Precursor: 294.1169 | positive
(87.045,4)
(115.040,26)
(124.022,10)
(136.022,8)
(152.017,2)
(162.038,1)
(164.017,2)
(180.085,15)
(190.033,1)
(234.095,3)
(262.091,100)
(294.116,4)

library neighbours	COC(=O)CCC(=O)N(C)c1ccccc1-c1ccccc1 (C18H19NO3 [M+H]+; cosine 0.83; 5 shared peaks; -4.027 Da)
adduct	[M+H]+
neutral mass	293.1086
formula	C15H19NO3S
smiles	COC(=O)CCC(=O)N1CC(C)CSc2ccccc21
instrument	Bruker timsTOF Pro 2
collision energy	20/40/60 eV combined
